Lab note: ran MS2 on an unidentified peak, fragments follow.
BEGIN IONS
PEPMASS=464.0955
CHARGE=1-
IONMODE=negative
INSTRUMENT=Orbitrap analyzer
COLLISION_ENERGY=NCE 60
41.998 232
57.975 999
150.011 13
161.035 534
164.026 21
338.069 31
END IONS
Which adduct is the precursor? [M-H]-. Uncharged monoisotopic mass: 465.1026. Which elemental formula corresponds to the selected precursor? C23H19ClN5O2S-. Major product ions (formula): 41.998 CNO-. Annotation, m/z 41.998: CNO-. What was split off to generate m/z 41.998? C22H19ClN4OS. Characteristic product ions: 41.998 = cyanate. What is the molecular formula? C23H20ClN5O2S. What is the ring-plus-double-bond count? 16. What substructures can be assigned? amide; benzene ring; indole; aryl chloride. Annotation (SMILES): O=C(NCCc1c[nH]c2ccc(Cl)cc12)c1cccc(NC(=O)c2nnc(C3CC3)s2)c1. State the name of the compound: N-(3-{[2-(5-CHLORO-1H-INDOL-3-YL)ETHYL]CARBAMOYL}PHENYL)-5-CYCLOPROPYL-1,3,4-THIADIAZOLE-2-CARBOXAMIDE.
